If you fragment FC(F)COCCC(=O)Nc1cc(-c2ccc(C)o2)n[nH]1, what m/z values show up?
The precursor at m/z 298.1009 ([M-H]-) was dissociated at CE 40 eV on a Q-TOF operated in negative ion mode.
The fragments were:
216.077 (0.07) C11H10N3O2-
188.047 (0.48) C9H6N3O2-
174.067 (0.34) C9H8N3O-
162.067 (1.00) C8H8N3O-
160.050 (0.06) C8H6N3O-
146.036 (0.29) C7H4N3O-
132.057 (0.15) C7H6N3-
120.057 (0.19) C6H6N3-
